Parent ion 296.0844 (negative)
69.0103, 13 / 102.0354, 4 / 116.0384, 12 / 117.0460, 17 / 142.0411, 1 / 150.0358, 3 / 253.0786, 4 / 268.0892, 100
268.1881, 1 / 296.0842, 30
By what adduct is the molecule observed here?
[M-H]-
Neutral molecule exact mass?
297.0914
So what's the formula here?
C16H12FN3O2
Top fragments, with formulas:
268.0892 C15H11FN3O-, 117.0460 C7H5N2-, 116.0384 C7H4N2-, 102.0354 C7H4N-, 69.0103 C2HN2O-
Neutral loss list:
CO (carbon monoxide) to 268.0892
Write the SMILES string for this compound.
Cc1ccc(F)cc1NC(=O)c1cccc(-c2ncon2)c1
Which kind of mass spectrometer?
Bruker timsTOF Pro 2
Collision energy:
stepped 20/40/60 eV
CCS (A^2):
168.6
